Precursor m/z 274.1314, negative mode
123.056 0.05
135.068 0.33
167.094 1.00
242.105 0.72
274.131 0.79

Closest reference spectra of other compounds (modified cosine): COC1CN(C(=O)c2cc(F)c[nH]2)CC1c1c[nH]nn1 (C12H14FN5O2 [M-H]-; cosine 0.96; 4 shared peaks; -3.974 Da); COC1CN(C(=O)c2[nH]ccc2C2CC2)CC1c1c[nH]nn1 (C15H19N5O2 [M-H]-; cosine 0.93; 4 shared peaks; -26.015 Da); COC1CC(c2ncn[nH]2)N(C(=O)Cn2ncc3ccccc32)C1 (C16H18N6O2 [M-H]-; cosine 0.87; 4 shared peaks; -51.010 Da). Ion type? [M-H]-. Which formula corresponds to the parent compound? C13H17N5O2. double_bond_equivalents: 8. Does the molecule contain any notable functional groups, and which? amide; methoxy; pyrrolidine. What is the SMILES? n1n[nH]cc1C1CN(C(=O)c2[nH]ccc2C)CC1OC. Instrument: Bruker timsTOF Pro 2. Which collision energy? 20 eV. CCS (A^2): 164.3.
